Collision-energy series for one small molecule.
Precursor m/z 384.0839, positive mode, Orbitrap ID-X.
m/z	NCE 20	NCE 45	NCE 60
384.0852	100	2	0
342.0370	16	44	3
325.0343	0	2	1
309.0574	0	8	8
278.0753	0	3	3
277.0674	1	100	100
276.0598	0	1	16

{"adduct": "[M+H]+", "fragments": "342.0370 C16H12N3O2S2+; 276.0598 C16H10N3S+", "formula": "C19H17N3O2S2", "smiles": "CC(C)S(=O)(=O)c1ccc2nccc(Nc3ccc4scnc4c3)c2c1"}
